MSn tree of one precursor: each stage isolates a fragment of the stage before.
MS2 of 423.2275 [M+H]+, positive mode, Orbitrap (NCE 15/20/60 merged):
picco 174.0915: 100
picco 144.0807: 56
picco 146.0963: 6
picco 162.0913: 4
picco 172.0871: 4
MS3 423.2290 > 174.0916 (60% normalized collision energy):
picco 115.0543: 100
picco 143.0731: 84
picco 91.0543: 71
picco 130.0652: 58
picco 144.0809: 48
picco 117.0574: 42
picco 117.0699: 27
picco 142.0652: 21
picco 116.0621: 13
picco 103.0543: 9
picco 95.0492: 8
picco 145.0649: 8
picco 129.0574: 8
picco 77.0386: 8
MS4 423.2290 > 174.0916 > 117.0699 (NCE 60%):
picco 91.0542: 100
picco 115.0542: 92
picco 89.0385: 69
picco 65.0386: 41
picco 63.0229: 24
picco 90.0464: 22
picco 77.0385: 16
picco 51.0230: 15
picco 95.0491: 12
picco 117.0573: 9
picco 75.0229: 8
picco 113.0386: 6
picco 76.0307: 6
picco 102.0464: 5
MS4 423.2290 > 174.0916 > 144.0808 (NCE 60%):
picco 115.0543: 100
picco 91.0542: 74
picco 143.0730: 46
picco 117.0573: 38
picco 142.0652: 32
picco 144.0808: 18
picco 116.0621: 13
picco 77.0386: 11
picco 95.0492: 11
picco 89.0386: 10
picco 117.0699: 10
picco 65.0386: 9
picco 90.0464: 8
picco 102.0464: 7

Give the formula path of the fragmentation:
C25H31N2O4+ -(C14H19NO3)-> C11H12NO+ -(C2H3NO)-> C9H9+
C25H31N2O4+ -(C14H19NO3)-> C11H12NO+ -(CH2O)-> C10H10N+
Formula: C25H30N2O4
Name: Iptacopan
Smiles: c1cc(C(=O)O)ccc1C1CC(OCC)CCN1Cc1c(OC)cc(C)c2[nH]ccc12
